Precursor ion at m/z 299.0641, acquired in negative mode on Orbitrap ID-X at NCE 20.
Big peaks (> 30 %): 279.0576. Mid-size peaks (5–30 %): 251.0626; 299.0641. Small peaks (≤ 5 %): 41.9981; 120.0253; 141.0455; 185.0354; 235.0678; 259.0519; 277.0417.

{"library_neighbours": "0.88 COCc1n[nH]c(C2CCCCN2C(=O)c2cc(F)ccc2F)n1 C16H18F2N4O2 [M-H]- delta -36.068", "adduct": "[M-H]-", "formula": "C16H10F2N2O2", "neutral_losses": "FH (hydrogen fluoride) to 279.0576", "groups": "amide, benzene ring, aryl fluoride", "smiles": "O=C(Nc1nc(-c2ccccc2)co1)c1ccc(F)cc1F"}
